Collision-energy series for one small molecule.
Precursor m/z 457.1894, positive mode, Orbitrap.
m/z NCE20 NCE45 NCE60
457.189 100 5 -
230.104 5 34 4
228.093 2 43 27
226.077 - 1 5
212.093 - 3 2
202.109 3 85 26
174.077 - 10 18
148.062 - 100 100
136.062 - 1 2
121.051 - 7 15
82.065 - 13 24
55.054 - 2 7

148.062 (C6H6N5+) becomes the base peak at high energy, while 457.189 (C24H22FN8O+) holds that role at low energy.
Q: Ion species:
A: [M+H]+
Q: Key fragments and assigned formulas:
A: 230.104 C11H12N5O+, 228.093 C13H11FN3+, 202.109 C10H12N5+, 174.077 C8H8N5+, 148.062 C6H6N5+, 121.051 C5H5N4+, 82.065 C5H8N+
Q: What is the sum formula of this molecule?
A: C24H21FN8O
Q: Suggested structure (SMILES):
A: O=C(Nc1ccc2nc(-c3cccc(F)c3)[nH]c2c1)C1CCN(c2ccc3nncn3n2)CC1
